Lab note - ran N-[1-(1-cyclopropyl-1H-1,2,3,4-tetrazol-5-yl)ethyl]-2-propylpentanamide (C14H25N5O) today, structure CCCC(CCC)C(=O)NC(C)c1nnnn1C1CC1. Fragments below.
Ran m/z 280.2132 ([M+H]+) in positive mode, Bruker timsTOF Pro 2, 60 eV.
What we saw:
peak_list = {77.038: (10, "C6H5+"), 80.051: (9, "C5H6N+"), 111.067: (100, "C4H7N4+"), 118.064: 5, 140.052: 2, 171.093: 4, 244.061: 2}
Ion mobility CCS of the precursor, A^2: 169.6
